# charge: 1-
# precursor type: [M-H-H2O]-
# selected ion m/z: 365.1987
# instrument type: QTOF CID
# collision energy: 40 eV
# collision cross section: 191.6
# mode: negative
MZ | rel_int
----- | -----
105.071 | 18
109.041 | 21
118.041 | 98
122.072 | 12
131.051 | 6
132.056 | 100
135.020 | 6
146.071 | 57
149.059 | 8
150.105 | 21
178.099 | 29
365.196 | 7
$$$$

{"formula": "C21H28N4O3", "name": "2-(2,5-dimethoxyphenyl)-N-[1-(1-methylpiperidin-4-yl)-1H-pyrazol-4-yl]cyclopropane-1-carboxamide", "smiles": "C1CN(C)CCC1n1cc(NC(=O)C2CC2c2cc(OC)ccc2OC)cn1"}
